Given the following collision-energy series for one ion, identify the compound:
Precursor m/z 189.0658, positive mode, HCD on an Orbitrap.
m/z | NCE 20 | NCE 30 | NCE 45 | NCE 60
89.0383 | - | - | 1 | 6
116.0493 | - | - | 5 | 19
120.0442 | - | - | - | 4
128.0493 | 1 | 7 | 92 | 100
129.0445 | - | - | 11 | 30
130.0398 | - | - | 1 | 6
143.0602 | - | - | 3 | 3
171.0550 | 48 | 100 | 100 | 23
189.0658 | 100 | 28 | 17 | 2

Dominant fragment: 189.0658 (C10H9N2O2+) at low energy, 128.0493 (C9H6N+) at high energy.
Ion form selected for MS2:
[M+H]+
What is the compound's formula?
C10H8N2O2
Resolved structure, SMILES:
c1cccc2c(N)c(C(=O)O)cnc12
